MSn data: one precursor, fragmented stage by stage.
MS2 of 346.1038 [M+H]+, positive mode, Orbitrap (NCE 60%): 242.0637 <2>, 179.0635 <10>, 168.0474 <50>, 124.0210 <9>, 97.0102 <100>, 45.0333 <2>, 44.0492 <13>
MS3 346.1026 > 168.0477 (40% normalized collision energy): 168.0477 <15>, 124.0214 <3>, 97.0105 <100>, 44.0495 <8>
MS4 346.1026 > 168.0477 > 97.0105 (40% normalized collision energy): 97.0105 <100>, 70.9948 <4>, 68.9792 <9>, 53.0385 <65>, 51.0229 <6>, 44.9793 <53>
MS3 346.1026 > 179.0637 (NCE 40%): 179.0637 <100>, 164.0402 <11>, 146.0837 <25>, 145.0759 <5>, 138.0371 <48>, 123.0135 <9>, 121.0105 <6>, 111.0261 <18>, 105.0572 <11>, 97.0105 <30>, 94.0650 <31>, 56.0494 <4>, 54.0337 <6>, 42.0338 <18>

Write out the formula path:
C17H20N3OS2+ -(C9H10N2S)-> C8H10NOS+ -(C3H5NO)-> C5H5S+
C17H20N3OS2+ -(C8H9NOS)-> C9H11N2S+
FORMULA	C17H19N3OS2
SMILES	Cc1nn(CCNC(=O)Cc2ccsc2)c(C)c1-c1cccs1
